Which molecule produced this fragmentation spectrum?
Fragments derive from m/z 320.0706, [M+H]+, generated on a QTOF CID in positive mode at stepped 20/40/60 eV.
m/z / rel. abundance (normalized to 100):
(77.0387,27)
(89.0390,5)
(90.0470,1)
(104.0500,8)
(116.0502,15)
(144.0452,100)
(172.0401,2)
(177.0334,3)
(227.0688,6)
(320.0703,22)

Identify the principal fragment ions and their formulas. 144.0452 C9H6NO+, 116.0502 C8H6N+, 77.0387 C6H5+
So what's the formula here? C14H13N3O4S
Enter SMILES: CCS(=O)(=O)Cc1noc(-c2cc(-c3ccccc3)no2)n1
